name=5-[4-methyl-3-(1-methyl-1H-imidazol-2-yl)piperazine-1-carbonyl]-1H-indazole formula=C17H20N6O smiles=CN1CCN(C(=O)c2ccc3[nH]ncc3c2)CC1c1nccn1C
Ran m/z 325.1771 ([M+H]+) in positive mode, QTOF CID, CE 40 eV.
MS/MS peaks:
83.0605 16 C4H7N2+
117.0454 5 C7H5N2+
145.0402 100 C8H5N2O+
173.0713 10 C10H9N2O+
243.1247 10 C13H15N4O+
CCS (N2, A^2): 177.8
